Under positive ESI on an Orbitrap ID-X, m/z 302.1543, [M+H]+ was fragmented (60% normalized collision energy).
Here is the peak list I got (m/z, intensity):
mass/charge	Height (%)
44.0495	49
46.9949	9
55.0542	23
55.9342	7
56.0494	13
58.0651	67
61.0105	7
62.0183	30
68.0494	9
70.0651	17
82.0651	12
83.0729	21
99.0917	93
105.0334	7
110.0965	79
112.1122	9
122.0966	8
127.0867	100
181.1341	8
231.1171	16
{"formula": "C13H23N3O3S", "precursor_ion": "C13H24N3O3S+", "diagnostic_ions": "70.0651 = pyrrolinium (proline/pyrrolidine immonium)", "smiles": "CN1CCC(N2CCC(NS(=O)(=O)C3CC3)CC2)C1=O", "name": "N-[1-(1-methyl-2-oxopyrrolidin-3-yl)piperidin-4-yl]cyclopropanesulfonamide"}
